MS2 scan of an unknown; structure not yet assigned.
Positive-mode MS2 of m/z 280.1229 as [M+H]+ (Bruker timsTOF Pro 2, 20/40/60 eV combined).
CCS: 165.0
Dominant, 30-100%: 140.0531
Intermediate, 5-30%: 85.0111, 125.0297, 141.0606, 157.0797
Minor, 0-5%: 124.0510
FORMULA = C12H17N5OS
SMILES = CCc1nc(C(C)NC(=O)Nc2cnn(C)c2)cs1
